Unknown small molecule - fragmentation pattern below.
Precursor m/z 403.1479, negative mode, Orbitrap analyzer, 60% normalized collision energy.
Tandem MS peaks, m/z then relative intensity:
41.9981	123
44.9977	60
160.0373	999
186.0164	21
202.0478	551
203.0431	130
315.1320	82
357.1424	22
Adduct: [M+HCOO]-
Neutral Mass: 358.1504
Precursor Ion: C18H22F3N2O5-
Formula: C17H21F3N2O3
Smiles: FC(F)(F)c1cc(NC(C)=O)cc(C(=O)NC2CCC(CO)CC2)c1
